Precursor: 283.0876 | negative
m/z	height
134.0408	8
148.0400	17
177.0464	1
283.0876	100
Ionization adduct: [M-H]-. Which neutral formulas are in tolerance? C19H12N2O (-0.3 ppm), C8H17FN4O4S (-2.0 ppm), C10H18ClFN2O4 (+3.4 ppm), C16H13FN2O2 (-4.3 ppm); 17 CHNOPSFCl formulas within 5 ppm. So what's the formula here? C16H13FN2O2. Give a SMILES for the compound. O=C(NCc1cccc(O)c1)c1cc2cc(F)ccc2[nH]1. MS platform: Orbitrap ID-X. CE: 20% (normalized).
